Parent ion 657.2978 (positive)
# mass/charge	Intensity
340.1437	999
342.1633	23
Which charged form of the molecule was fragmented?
[2M+Na]+
Write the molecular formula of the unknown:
C17H20FN3O2
Assign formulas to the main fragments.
340.1437 C17H20FN3NaO2+
Which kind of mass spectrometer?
Bruker timsTOF Pro 2
CE:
40 eV
CCS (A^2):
255.2
